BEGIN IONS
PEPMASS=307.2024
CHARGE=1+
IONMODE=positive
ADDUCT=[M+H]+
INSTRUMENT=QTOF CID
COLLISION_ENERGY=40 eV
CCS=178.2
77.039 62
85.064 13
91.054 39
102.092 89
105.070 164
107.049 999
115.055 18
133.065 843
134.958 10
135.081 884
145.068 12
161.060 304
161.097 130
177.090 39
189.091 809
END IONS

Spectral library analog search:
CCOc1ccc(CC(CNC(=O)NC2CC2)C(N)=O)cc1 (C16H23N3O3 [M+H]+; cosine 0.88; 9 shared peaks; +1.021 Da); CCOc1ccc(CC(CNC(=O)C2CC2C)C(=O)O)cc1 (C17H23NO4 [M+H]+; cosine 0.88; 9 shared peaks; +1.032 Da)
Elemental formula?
C17H26N2O3
Label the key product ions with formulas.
189.091 C12H13O2+; 161.060 C10H9O2+; 135.081 C9H11O+; 133.065 C9H9O+; 107.049 C7H7O+
Which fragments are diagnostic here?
107.049 = hydroxybenzyl, 91.054 = benzyl/tropylium, 77.039 = phenyl
Note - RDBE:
6
Tentative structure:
CCOc1ccc(CC(CNC(=O)C(C)(C)C)C(N)=O)cc1
